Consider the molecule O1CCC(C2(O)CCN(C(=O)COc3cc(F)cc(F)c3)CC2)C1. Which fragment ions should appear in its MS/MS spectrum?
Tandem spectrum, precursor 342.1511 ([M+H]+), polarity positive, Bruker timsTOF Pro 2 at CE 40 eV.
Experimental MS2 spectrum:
77.038 : 13 C6H5+
79.054 : 25 C6H7+
82.065 : 29 C5H8N+
91.054 : 36 C7H7+
93.070 : 16 C7H9+
96.080 : 26 C6H10N+
107.085 : 17 C8H11+
108.082 : 17
113.020 : 20 C6H3F2+
115.036 : 36 C6H5F2+
119.085 : 20 C9H11+
124.077 : 12
143.030 : 100 C7H5F2O+
152.107 : 16 C9H14NO+
154.123 : 52 C9H16NO+
166.123 : 26
Ion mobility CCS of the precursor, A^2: 181.9
